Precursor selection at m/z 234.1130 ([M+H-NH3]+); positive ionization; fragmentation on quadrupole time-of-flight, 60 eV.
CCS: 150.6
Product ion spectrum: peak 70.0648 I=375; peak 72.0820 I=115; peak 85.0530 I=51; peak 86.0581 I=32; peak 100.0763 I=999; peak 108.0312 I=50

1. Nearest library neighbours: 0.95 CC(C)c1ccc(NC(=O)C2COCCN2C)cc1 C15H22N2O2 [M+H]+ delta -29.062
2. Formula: C13H18N2O3
3. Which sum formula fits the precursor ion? C13H16NO3+
4. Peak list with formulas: 100.0763 C5H10NO+, 72.0820 C4H10N+, 70.0648 C4H8N+
5. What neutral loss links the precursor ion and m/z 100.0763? C8H6O2
6. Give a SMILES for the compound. NCc1ccc(OCC(=O)N2CCOCC2)cc1
